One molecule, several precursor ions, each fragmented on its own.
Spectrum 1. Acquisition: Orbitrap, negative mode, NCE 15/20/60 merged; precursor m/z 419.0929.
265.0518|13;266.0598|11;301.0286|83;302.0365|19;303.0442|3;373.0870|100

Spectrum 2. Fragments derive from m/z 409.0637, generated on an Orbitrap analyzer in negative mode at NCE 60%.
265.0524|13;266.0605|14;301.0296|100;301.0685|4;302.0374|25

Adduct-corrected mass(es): 374.0947 from 419.0929 as [M+HCOO]-; 374.0943 from 409.0637 as [M+Cl]-.
Formula: C18H16ClFN4O2
Fragments: from the [M+HCOO]- precursor, 373.0870 C18H15ClFN4O2-
Smiles: Nc1cc2c(Nc3ccc(F)c(Cl)c3)ncnc2cc1OC1CCOC1
